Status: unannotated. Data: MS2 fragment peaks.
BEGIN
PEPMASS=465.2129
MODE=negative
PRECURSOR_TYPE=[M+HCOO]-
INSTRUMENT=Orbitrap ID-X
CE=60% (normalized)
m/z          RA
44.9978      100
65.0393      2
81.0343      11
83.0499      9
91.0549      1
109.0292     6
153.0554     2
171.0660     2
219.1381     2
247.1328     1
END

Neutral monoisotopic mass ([M+HCOO]-): 465.2129 - 44.9982 = 420.2147 Da
Only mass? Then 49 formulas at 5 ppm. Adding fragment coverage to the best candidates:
C23H32O7 -0.3 ppm, 100%
C24H36O2S2 -2.3 ppm, 100%
C24H28N4O3 -3.4 ppm, 100%
C22H35F3S2 +3.5 ppm, 100%
Parsimony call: C23H32O7 (-0.3 ppm, RDBE 8) beats C24H36O2S2, which covers the fragments equally but needs more heteroatom kinds.
Fragment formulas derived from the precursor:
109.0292 C6H5O2-, loss of C18H28O7
83.0499 C5H7O-, loss of C19H26O8
81.0343 C5H5O-, loss of C19H28O8
44.9978 CHO2-, loss of C23H32O7
Parts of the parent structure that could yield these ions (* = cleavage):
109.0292 *C(=O)C=CC=CC(*)O
Identified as threo-6'-Hydroxyustusolate C (C23H32O7); SMILES: CC(O)C(O)C=CC=CC(=O)OC1C=C2COC(=O)C2(O)C2(C)CCCC(C)(C)C12
Genus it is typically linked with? Aspergillus
